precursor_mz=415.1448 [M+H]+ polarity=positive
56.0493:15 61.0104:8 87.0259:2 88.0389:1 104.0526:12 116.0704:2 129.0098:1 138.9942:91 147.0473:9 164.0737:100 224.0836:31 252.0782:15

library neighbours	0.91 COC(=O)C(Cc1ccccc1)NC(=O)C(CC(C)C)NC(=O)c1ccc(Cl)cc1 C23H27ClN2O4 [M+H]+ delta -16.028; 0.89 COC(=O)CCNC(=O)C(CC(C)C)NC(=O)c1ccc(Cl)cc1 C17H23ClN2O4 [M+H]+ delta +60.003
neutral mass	414.1380
formula	C19H27ClN2O4S
fragments	224.0836 C12H15ClNO+; 164.0737 C6H14NO2S+; 138.9942 C7H4ClO+
instrument	Orbitrap ID-X
collision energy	merged NCE 15/20/60
